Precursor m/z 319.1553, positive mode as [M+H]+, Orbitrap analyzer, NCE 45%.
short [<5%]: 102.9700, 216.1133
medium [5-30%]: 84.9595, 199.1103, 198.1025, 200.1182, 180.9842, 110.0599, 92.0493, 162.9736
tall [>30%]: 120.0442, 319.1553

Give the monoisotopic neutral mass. 318.1481. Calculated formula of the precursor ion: C19H19N4O+. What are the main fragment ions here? 200.1182 C12H14N3+; 199.1103 C12H13N3+; 198.1025 C12H12N3+; 120.0442 C7H6NO+; 92.0493 C6H6N+. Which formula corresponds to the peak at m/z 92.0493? C6H6N+. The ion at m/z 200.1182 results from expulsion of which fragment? C7H5NO. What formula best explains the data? C19H18N4O. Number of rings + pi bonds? 13. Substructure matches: amide; benzene ring; pyridine; imidazole. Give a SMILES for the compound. Cc1ccc(C(=O)N2CCCn3cc(-c4ccccc4)nc32)cn1. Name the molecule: 2-METHYL-5-{2-PHENYL-5H,6H,7H,8H-IMIDAZO[1,2-A]PYRIMIDINE-8-CARBONYL}PYRIDINE.
